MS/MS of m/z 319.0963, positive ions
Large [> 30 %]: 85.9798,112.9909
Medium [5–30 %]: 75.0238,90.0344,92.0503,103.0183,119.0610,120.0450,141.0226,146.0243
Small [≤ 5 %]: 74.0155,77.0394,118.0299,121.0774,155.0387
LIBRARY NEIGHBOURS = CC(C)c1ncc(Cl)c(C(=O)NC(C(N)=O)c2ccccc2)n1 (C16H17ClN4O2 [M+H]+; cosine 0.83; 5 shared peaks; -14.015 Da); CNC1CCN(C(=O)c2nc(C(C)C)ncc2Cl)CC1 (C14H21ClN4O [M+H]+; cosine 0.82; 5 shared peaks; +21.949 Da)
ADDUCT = [M+H]+
FORMULA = C15H15ClN4O2
SMILES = CC(C)c1ncc(Cl)c(C(=O)Nc2ccc(C(N)=O)cc2)n1
INSTRUMENT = Bruker timsTOF Pro 2
COLLISION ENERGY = 60 eV
CCS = 179.1
